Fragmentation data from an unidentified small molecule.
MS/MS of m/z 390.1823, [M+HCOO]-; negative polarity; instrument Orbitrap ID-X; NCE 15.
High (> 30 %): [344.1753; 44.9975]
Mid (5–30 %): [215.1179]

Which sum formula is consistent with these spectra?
C22H23N3O
Structure, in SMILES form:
C(=O)(CCC)N(Cc1cccc2[nH]ccc12)Cc1cccc2[nH]ccc12
